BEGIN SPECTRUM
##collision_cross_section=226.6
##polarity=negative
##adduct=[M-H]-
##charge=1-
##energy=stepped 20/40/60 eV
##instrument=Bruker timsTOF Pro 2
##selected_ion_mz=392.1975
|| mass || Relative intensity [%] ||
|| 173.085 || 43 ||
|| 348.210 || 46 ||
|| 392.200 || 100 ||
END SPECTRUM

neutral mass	393.2052
formula	C23H27N3O3
fragments	348.210 C22H26N3O-, 173.085 C11H11NO-
neutral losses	CO2 (carbon dioxide) to 348.210
smiles	Cc1cccc(N2CCN(Cc3ccc(NC(=O)C4CC4C(=O)O)cc3)CC2)c1
